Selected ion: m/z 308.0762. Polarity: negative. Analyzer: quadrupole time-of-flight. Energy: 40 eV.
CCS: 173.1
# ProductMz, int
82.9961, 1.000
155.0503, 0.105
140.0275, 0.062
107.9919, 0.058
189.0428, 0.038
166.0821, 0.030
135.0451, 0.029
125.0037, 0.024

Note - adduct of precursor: [M-H]-. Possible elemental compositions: C15H16FNO3S (-0.1 ppm), C10H17ClFN5OS (+2.7 ppm), C10H19F4NOS2 (-3.0 ppm), C10H12ClN9O (-6.0 ppm), C10H14ClF2N5O2 (+9.9 ppm); 48 CHNOPSFCl formulas within 10 ppm. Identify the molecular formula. C15H16FNO3S. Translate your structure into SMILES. COc1cc(F)c(C(C)NC(=O)c2cccs2)cc1OC. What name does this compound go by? N-[1-(2-fluoro-4,5-dimethoxyphenyl)ethyl]thiophene-2-carboxamide.
